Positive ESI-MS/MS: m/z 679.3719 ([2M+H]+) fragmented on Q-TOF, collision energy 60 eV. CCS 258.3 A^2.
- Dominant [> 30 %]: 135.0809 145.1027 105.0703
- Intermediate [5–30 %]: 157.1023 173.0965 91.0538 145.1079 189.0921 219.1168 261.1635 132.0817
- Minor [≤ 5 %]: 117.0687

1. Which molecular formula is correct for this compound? C21H25NO3
2. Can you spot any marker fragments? 91.0538 = benzyl/tropylium
3. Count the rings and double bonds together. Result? 10
4. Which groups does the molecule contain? amide; alcohol; benzene ring
5. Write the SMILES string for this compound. O=C(NCc1ccc(CCO)cc1)C1CCCOC1c1ccccc1
6. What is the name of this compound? (2R,3R)-N-{[4-(2-hydroxyethyl)phenyl]methyl}-2-phenyloxane-3-carboxamide
